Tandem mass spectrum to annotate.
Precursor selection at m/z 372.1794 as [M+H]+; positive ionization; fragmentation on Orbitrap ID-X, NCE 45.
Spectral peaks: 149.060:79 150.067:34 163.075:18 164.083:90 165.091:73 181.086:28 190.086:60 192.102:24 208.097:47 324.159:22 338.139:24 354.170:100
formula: C21H25NO5
name: Corynoxidine
smiles: COc1cc2c(cc1OC)C1Cc3ccc(OC)c(OC)c3C[N+]1([O-])CC2
